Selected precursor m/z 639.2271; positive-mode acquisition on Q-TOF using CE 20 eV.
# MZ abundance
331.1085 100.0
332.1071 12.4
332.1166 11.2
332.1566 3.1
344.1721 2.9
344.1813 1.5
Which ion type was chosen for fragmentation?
[2M+Na]+
What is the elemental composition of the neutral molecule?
C15H20N2O3S
Elemental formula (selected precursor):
C30H40N4NaO6S2+
